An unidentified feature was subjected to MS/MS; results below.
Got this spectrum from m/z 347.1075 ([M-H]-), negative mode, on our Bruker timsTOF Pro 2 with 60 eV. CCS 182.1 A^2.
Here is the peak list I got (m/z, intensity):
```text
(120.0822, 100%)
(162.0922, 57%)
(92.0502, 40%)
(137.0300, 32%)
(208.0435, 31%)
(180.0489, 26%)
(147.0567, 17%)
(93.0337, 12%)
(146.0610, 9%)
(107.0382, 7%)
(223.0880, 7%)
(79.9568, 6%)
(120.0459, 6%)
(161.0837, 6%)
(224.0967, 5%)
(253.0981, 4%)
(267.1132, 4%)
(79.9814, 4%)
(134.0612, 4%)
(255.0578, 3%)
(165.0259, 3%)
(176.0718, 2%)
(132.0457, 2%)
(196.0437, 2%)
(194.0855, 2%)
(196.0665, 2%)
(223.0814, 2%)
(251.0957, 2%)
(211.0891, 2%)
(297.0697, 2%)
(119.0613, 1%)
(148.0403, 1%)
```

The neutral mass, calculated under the [M-H]- assumption, is 347.1075 + 1.0073 = 348.1148 Da.
formula_candidates=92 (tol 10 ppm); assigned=C17H20N2O4S; error=+1.1 ppm; rdbe=9
Key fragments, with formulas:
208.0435 C10H10NO2S-, loss of C7H9NO2
180.0489 C9H10NOS-, loss of C8H9NO3
162.0922 C10H12NO-, loss of C7H7NO3S
120.0822 C8H10N-, loss of C9H9NO4S
92.0502 C6H6N-, loss of C11H13NO4S
Fragment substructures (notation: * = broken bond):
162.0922 *c1c(C)cc(NC(C)=O)cc1C
120.0822 *Nc1cc(C)c(*)c(C)c1
92.0502 *Nc1ccccc1*
It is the C17H20N2O4S compound drawn as COc1ccccc1NS(=O)(=O)c1c(C)cc(NC(C)=O)cc1C.
